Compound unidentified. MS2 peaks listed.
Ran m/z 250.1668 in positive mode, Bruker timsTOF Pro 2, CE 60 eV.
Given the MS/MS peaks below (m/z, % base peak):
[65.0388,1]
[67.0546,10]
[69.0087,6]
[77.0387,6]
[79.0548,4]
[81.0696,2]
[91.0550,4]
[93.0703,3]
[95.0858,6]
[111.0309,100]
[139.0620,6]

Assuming [M+H]+, subtracting the adduct gives 250.1668 - 1.0073 = 249.1595 Da for the neutral.
Of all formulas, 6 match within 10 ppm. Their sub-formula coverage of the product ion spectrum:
C12H19N5O +2.3 ppm, 100%
C9H20FN5O2 -2.3 ppm, 85%
C10H24N3O2P -4.4 ppm, 83%
C12H19N5O was retained as the molecular formula: +2.3 ppm, RDBE 6, best fragment agreement.
Assign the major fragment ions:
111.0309 C3H3N4O+, loss of C9H17N
95.0858 C7H11+, loss of C5H9N5O
77.0387 C6H5+, loss of C6H15N5O
69.0087 C2HN2O+, loss of C10H19N3
67.0546 C5H7+, loss of C7H13N5O
Here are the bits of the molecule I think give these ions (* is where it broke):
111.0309 *C(=O)Nc1cn(*)nn1
95.0858 *CC1(C*)CCCC1
67.0546 *C1(*)CCCC1
The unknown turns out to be N-(1-ethyl-1H-1,2,3-triazol-4-yl)-2-azaspiro[3.4]octane-2-carboxamide; its formula is C12H19N5O and its SMILES is CCn1cc(NC(=O)N2CC3(CCCC3)C2)nn1.
